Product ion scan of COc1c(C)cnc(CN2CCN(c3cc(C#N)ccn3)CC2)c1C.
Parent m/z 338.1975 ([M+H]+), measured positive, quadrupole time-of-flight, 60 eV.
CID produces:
productMz <- c(77.039, 91.054, 93.070, 103.030, 120.081, 146.072, 150.092, 172.088)
int <- c(100, 46, 70, 24, 59, 26, 12, 17)
annotation <- c(NA, "C7H7+", NA, "C6H3N2+", "C8H10N+", "C8H8N3+", "C9H12NO+", "C10H10N3+")
CCS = 191.5
